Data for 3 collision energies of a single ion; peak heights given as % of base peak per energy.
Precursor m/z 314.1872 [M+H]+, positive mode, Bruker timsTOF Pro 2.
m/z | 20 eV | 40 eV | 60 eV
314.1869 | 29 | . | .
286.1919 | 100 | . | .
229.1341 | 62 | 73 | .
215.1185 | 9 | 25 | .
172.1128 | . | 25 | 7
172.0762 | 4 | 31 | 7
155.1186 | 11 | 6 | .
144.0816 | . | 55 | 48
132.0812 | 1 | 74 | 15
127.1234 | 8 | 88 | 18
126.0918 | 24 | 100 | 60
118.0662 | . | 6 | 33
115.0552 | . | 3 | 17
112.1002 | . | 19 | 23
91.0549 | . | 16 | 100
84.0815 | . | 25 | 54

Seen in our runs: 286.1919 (C17H24N3O+) tops the low-energy scan, 91.0549 (C7H7+) tops the high-energy scan.
1. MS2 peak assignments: 286.1919 C17H24N3O+; 229.1341 C14H17N2O+; 215.1185 C13H15N2O+; 172.0762 C11H10NO+; 155.1186 C8H15N2O+; 144.0816 C10H10N+; 132.0812 C9H10N+; 127.1234 C7H15N2+
2. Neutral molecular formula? C18H23N3O2
3. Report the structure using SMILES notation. o1nc(-c2ccc(C)cc2)cc1CN1CCN(C)C(=O)C1(C)C
